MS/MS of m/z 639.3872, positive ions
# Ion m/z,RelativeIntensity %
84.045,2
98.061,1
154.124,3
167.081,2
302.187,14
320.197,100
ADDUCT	[2M+H]+
NEUTRAL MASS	319.1896
FORMULA	C17H25N3O3
GROUPS	amide; lactam
SMILES	CC(C)(C)C1NC(=O)CCC1NC(=O)c1noc2c1CCCC2
INSTRUMENT	Bruker timsTOF Pro 2
COLLISION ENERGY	40 eV
CCS	240.4
